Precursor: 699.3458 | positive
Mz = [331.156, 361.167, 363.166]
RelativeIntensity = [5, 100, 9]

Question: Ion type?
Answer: [2M+Na]+
Question: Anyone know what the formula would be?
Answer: C16H26N4O2S
Question: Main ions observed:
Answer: 331.156 C15H24N4NaOS+
Question: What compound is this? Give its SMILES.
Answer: CSc1nnc(CCCNC(=O)C2(C)COC2)n1C1CCCC1
Question: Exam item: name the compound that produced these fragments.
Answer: N-{3-[4-cyclopentyl-5-(methylsulfanyl)-4H-1,2,4-triazol-3-yl]propyl}-3-methyloxetane-3-carboxamide
Question: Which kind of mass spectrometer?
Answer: Bruker timsTOF Pro 2
Question: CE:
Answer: stepped 20/40/60 eV
Question: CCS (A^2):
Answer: 265.5
